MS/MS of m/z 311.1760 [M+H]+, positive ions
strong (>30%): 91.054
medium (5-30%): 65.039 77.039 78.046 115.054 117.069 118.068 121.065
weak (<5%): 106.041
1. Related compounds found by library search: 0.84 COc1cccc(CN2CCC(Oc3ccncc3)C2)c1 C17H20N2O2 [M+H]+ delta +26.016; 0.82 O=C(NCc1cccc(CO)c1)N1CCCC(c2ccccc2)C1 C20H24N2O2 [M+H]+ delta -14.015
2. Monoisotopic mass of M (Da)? 310.1681
3. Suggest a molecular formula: C19H22N2O2
4. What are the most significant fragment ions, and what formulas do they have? 121.065 C8H9O+, 115.054 C9H7+, 91.054 C7H7+
5. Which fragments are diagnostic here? 91.054 = benzyl/tropylium, 77.039 = phenyl
6. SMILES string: COc1cccc(CNC(=O)CNC2(c3ccccc3)CC2)c1
7. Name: N-[(3-methoxyphenyl)methyl]-2-[(1-phenylcyclopropyl)amino]acetamide
8. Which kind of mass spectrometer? Bruker timsTOF Pro 2
9. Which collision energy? 60 eV
10. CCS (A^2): 184.2
